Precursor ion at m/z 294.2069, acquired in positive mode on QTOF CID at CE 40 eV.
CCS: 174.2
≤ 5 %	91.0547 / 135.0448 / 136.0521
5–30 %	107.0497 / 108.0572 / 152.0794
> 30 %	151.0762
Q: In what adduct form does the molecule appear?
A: [M+H]+
Q: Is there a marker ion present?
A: 107.0497 = hydroxybenzyl; 91.0547 = benzyl/tropylium
Q: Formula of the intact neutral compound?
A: C17H27NO3
Q: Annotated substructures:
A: methoxy, secondary amine, benzene ring
Q: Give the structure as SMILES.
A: COc1ccc(CNCC2CCOC2C(C)C)cc1OC
Q: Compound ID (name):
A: [(3,4-dimethoxyphenyl)methyl]({[(2R,3R)-2-(propan-2-yl)oxolan-3-yl]methyl})amine
